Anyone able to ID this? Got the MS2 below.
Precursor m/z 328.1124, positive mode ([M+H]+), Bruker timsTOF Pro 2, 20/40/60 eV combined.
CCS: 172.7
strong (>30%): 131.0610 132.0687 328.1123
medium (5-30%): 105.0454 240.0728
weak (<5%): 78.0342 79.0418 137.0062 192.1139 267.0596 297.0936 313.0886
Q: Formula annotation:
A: C17H17N3O2S
Q: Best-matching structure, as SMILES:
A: c1c(CSc2ccc(C(=O)N(C)OC)cc2)nc2ccccn12
